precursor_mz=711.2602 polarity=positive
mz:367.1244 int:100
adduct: [2M+Na]+
formula: C16H19F3N2O3
instrument: Bruker timsTOF Pro 2
collision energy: stepped 20/40/60 eV
ccs: 248.4
